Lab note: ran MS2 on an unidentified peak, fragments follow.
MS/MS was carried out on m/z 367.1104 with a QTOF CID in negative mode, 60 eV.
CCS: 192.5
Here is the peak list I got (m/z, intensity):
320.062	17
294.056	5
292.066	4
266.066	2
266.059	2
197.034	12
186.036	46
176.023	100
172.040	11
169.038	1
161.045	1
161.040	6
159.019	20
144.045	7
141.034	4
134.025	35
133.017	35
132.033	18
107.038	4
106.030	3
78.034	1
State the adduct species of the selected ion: [M-H]-
Neutral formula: C20H17FN2O4
Resolved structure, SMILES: CCOc1ccc(NC(=O)c2ccc(-c3ccc(F)cc3)o2)c(C(N)=O)c1
